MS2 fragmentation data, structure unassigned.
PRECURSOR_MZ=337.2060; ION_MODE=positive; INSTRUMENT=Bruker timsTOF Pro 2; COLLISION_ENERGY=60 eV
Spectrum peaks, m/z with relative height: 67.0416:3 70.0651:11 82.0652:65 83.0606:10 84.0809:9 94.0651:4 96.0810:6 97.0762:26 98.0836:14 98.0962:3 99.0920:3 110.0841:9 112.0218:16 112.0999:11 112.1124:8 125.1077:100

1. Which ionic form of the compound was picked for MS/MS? [M+H]+
2. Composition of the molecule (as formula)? C17H28N4OS
3. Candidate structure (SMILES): CC(c1nccs1)N1CCN(CC(=O)N2CCCCC2C)CC1
